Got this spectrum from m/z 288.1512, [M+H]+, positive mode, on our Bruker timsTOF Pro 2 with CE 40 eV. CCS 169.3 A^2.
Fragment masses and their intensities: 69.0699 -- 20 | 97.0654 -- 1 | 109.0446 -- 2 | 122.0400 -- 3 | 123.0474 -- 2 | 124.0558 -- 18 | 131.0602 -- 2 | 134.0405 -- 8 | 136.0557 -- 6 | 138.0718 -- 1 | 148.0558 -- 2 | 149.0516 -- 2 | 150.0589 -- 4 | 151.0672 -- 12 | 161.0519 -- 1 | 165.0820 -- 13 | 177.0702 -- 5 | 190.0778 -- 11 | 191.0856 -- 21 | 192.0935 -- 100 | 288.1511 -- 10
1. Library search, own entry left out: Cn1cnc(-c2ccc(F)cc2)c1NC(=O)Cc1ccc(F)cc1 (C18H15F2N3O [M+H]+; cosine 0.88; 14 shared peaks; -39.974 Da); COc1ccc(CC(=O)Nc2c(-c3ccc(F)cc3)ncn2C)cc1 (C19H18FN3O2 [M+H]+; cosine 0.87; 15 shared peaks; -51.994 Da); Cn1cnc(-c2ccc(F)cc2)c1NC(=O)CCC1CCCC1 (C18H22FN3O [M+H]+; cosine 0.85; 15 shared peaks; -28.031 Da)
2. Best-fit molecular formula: C16H18FN3O
3. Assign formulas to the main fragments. 192.0935 C10H11FN3+; 190.0778 C10H9FN3+; 69.0699 C5H9+
4. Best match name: N-[4-(4-fluorophenyl)-1-methyl-1H-imidazol-5-yl]cyclopentanecarboxamide
5. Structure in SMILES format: Cn1cnc(-c2ccc(F)cc2)c1NC(=O)C1CCCC1
